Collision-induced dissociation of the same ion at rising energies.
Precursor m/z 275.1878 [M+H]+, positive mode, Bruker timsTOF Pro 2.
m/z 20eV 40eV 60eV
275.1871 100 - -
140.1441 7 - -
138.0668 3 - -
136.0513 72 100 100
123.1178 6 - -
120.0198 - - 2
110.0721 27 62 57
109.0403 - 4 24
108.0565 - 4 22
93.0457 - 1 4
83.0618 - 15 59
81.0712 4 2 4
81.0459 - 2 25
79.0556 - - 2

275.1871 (C15H23N4O+) dominates at low energy and 136.0513 (C6H6N3O+) at high energy.
{"fragments": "136.0513 C6H6N3O+; 110.0721 C5H8N3+; 108.0565 C5H6N3+; 83.0618 C4H7N2+; 81.0459 C4H5N2+", "formula": "C15H22N4O", "smiles": "Cc1ncc(NC(=O)NC2CCCC(C3CC3)C2)cn1"}
